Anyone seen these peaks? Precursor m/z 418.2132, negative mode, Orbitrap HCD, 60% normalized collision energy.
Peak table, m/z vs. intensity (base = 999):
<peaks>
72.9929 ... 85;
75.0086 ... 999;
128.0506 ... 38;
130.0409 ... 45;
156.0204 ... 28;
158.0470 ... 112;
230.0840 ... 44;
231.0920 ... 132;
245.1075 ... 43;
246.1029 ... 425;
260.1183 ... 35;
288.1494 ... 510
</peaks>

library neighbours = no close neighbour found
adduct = [M-H]-
candidate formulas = C25H29N3O3 (-1.0 ppm), C16H31FN7O3P (-1.3 ppm), C18H35ClN5O2P (-2.9 ppm), C20H32F3N3OS (-3.2 ppm), C22H36ClF2NS (-4.8 ppm); 41 CHNOPSFCl formulas within 5 ppm
formula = C25H29N3O3
class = Organic nitrogen compounds > Organonitrogen compounds > Amines
smiles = CC(C)N(CCCCOCC(=O)O)c1cnc(-c2ccccc2)c(-c2ccccc2)n1
